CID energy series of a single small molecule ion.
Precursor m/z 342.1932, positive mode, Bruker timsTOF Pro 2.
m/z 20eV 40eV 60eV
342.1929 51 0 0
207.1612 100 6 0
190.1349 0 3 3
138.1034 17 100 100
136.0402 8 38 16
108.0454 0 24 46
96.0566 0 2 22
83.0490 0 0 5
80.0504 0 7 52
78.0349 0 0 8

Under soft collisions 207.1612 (C11H19N4+) leads; under hard collisions 138.1034 (C7H12N3+) leads.
Q: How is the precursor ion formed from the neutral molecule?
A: [M+H]+
Q: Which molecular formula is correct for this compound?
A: C18H23N5O2
Q: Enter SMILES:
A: O=C(Cn1ccccc1=O)N1CCCC1c1nnc2n1CCCCC2
